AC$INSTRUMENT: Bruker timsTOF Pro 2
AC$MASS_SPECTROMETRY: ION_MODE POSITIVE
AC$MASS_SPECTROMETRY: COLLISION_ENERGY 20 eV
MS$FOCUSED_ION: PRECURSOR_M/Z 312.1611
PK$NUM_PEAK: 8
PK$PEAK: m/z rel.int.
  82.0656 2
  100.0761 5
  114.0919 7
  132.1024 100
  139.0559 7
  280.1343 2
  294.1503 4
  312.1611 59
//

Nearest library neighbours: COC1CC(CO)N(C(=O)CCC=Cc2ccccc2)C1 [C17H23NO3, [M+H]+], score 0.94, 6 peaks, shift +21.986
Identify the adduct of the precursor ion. [M+H]+
Possible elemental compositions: C16H22FNO4 (+1.7 ppm), C10H26N5O2PS (-2.1 ppm), C13H22N5O2P (+8.7 ppm), C13H26FNO4S (-9.1 ppm), C14H30ClNS2 (+9.7 ppm); 28 CHNOPSFCl formulas within 10 ppm
Composition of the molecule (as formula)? C16H22FNO4
Write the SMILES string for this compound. COc1ccc(CCC(=O)N2CC(OC)CC2CO)cc1F
What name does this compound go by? 3-(3-fluoro-4-methoxyphenyl)-1-[(2S,4R)-2-(hydroxymethyl)-4-methoxypyrrolidin-1-yl]propan-1-one
